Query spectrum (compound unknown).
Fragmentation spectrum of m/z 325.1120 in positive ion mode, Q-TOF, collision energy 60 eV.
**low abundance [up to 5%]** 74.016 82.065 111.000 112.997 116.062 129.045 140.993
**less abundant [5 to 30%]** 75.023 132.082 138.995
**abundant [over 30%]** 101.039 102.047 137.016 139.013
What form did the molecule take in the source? [M+H]+
Q: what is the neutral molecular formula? C16H18ClFN2O2
Tentative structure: c1(C)nc(CN2CC(F)CC2CO)oc1-c1ccc(Cl)cc1
